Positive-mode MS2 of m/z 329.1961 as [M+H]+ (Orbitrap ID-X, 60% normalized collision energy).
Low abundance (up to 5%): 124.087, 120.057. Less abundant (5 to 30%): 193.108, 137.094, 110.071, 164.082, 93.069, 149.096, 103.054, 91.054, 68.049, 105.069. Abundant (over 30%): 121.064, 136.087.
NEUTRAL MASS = 328.1899
CANDIDATE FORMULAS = C15H28ClF3N2 (-1.5 ppm), C14H29FO7 (-2.8 ppm), C18H24N4O2 (-3.4 ppm); 18 CHNOPSFCl formulas within 5 ppm
FORMULA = C18H24N4O2
FRAGMENTS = 193.108 C9H13N4O+; 164.082 C8H10N3O+; 149.096 C10H13O+; 137.094 C7H11N3+; 136.087 C7H10N3+; 121.064 C8H9O+; 110.071 C5H8N3+; 93.069 C7H9+
GROUPS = amide; benzene ring
SMILES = CCOc1ccccc1CCNC(=O)C1CCc2nc(C)nn2C1
